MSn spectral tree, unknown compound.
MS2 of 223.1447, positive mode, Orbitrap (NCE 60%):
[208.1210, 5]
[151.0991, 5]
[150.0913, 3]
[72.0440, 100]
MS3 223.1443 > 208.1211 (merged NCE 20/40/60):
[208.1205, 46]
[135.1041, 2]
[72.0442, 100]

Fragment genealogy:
C12H19N2O2+ -(CH3)-> C11H16N2O2+
adduct	[M]+
formula	C12H19N2O2+
class	Benzene and substituted derivatives / Phenoxy compounds
name	Neostigmine
smiles	CN(C)C(=O)Oc1cccc([N+](C)(C)C)c1
